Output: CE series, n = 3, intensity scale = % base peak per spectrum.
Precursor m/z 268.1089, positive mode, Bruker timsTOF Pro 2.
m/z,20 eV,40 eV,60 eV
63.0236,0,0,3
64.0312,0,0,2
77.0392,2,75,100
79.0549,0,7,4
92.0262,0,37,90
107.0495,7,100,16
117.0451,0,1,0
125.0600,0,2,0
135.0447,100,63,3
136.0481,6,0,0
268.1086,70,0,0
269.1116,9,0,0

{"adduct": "[M+H]+", "formula": "C15H13N3O2", "smiles": "COc1cccc(-c2nc(-c3ncccc3C)no2)c1", "name": "2-[5-(3-methoxyphenyl)-1,2,4-oxadiazol-3-yl]-3-methylpyridine"}
